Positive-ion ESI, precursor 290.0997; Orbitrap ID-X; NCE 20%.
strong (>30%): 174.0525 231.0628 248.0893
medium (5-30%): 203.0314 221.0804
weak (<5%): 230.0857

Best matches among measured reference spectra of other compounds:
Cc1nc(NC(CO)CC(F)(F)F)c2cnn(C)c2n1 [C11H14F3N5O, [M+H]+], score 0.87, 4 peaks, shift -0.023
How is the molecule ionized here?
[M+H]+
Formula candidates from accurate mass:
C13H14F3NO3 (-0.5 ppm), C9H13F2N7S (+1.0 ppm), C11H19N3O2S2 (+1.9 ppm); 22 CHNOPSFCl formulas within 5 ppm
What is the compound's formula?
C13H14F3NO3
Which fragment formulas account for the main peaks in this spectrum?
248.0893 C11H13F3NO2+, 231.0628 C11H10F3O2+, 174.0525 C8H7F3N+
Suggested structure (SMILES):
CCOC(=O)C(NC(C)=O)(c1ccccc1)C(F)(F)F
